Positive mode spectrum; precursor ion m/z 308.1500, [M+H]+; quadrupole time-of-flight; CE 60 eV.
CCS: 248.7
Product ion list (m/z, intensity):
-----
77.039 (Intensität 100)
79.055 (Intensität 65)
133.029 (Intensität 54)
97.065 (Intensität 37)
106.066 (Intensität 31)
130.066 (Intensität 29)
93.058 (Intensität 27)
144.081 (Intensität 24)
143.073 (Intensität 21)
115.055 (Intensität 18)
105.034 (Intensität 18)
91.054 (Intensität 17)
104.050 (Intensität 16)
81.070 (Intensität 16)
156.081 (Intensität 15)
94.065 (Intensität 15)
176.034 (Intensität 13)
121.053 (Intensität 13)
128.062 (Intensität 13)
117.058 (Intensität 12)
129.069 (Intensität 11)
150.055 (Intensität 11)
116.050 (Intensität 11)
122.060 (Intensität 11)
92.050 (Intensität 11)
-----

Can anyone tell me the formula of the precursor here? C16H22NO5+
Determine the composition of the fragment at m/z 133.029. C8H5O2+
Which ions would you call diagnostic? 105.034 = benzoyl; 91.054 = benzyl/tropylium; 77.039 = phenyl
Molecular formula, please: C16H21NO5
Structure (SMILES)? COCc1cc(NC(=O)C2CCOC(C)C2)cc(C(=O)O)c1
